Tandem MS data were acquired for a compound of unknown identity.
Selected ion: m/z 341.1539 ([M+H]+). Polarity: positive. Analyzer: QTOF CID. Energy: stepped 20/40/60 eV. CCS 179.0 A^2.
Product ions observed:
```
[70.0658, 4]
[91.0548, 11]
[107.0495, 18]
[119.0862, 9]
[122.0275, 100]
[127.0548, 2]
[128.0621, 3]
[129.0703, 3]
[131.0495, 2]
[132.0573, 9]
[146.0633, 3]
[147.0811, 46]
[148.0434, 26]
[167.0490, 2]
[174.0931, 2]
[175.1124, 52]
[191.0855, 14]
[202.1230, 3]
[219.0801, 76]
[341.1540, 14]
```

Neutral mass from [M+H]+: 341.1539 - 1.0073 = 340.1466 Da.
formula_candidates=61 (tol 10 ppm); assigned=C16H24N2O4S; error=+2.8 ppm; rdbe=6
Interpreting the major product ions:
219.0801 C8H15N2O3S+, loss of C8H10O
175.1124 C12H15O+, loss of C4H10N2O3S
147.0811 C10H11O+, loss of C6H14N2O3S
122.0275 C3H8NO2S+, loss of C13H17NO2
107.0495 C7H7O+, loss of C9H18N2O3S
Substructure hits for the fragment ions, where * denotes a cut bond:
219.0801 *C1CCCN1C(=O)CN(C)S(C)(=O)=O
175.1124 *CCCC(*)c1ccc(OCC)cc1
147.0811 *CC(*)c1ccc(OCC)cc1
122.0275 *CN(C)S(C)(=O)=O
Answer: N-{2-[2-(4-ethoxyphenyl)pyrrolidin-1-yl]-2-oxoethyl}-N-methylmethanesulfonamide; C16H24N2O4S; N(C)(CC(=O)N1CCCC1c1ccc(OCC)cc1)S(C)(=O)=O
